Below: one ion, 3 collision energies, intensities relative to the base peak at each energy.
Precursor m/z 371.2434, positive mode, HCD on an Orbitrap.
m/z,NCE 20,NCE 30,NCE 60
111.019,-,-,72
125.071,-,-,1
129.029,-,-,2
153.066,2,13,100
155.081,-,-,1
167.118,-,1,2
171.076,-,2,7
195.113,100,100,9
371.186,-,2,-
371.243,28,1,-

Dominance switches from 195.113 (C10H15N2O2+) to 153.066 (C7H9N2O2+) across the collision energy range.
Adduct: [M+H]+
Fragments: 195.113 C10H15N2O2+; 153.066 C7H9N2O2+
Formula: C21H30N4O2
Smiles: CCCOc1nn(CCC)cc1C(=O)N1CCN(Cc2ccccc2)CC1
